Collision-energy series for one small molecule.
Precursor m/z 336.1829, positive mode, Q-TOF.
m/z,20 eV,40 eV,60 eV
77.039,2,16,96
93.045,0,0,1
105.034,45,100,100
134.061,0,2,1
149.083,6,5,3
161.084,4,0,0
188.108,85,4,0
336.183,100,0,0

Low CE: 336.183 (C19H22N5O+) most intense. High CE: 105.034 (C7H5O+) most intense.
Adduct	[M+H]+
Fragments	188.108 C12H14NO+, 105.034 C7H5O+, 77.039 C6H5+
Formula	C19H21N5O
Smiles	CN(c1ncnn2cccc12)C1CCN(C(=O)c2ccccc2)CC1
